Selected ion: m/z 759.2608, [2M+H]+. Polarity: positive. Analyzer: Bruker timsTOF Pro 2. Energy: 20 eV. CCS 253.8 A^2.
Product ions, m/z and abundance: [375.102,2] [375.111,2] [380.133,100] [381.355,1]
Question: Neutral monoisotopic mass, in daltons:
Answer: 379.1256
Question: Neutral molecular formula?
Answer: C17H16F3N5O2
Question: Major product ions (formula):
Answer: 380.133 C17H17F3N5O2+
